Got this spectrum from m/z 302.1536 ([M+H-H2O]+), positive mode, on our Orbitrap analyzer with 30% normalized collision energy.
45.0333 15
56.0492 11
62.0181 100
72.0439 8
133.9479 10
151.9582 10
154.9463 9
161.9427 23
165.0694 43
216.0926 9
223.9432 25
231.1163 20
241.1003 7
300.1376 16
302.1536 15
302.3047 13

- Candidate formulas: C11H19F2N7O2 (+0.2 ppm), C13H22F5NO2 (-0.6 ppm), C21H21NO2 (-1.1 ppm), C16H21F4NO (+3.0 ppm), C8H20F3N7O3 (-3.4 ppm); 16 CHNOPSFCl formulas within 5 ppm
- What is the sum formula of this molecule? C21H21NO2
- Sum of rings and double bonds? 12
- Resolved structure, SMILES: OC1(CC#CCN2CCOCC2)c2ccccc2-c2ccccc21
